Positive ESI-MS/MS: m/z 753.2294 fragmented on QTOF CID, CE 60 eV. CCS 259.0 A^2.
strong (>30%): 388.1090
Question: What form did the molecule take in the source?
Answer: [2M+Na]+
Question: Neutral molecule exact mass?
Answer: 365.1198
Question: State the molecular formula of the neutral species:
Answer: C20H19N3O2S
